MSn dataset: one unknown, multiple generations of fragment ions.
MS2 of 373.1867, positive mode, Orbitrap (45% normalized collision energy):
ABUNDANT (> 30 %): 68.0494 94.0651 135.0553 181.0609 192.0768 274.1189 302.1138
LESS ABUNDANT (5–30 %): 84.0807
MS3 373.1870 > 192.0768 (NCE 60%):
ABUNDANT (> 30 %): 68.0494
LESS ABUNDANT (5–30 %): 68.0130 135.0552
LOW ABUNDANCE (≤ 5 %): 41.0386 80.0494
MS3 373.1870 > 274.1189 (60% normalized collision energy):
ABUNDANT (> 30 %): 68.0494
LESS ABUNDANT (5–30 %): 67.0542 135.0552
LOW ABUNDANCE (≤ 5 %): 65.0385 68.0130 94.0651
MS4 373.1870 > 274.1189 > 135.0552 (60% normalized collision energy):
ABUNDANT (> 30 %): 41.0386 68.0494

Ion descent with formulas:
C19H25N4O4+ -(C10H15NO2)-> C9H10N3O2+
C19H25N4O4+ -(C5H9NO)-> C14H16N3O3+ -(C7H9NO2)-> C7H7N2O+
1. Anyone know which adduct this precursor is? [M+H]+
2. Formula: C19H24N4O4
3. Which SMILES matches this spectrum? O=C(c1cc(=O)[nH]c(C2CC2)n1)N1CC2COCC2(C(=O)N2CCCC2)C1
